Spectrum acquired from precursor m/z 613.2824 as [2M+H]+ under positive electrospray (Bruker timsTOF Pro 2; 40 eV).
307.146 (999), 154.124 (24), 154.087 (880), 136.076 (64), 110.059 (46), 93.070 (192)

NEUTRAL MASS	306.1380
FORMULA	C16H19FN2O3
FRAGMENTS	307.146 C16H20FN2O3+, 136.076 C8H10NO+, 110.059 C6H8NO+, 93.070 C7H9+
SMILES	Cc1cccc(NC(=O)C(=O)N2C3CCC2CC(O)C3)c1F
